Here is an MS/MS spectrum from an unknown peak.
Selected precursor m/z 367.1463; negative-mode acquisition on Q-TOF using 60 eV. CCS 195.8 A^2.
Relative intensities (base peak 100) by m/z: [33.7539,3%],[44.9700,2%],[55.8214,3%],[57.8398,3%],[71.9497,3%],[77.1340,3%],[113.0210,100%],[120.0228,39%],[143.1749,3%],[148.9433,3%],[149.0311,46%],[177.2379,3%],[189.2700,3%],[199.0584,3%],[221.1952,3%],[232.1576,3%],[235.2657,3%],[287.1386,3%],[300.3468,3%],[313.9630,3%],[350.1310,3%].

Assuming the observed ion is [M-H]-, M is 367.1463 + 1.0073 = 368.1536 Da.
Mass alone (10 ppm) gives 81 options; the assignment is C18H22F2N2O4, error -3.2 ppm, RDBE 8.
Breaking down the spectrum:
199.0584 C10H9F2O2-, loss of C8H12N2O2
113.0210 C6H3F2-, loss of C12H18N2O4
Explained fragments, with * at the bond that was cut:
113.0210 *c1cccc(F)c1F
We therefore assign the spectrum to CC(=O)N1CCC(C(=O)N(CCC(=O)O)Cc2cccc(F)c2F)CC1, a compound of formula C18H22F2N2O4.
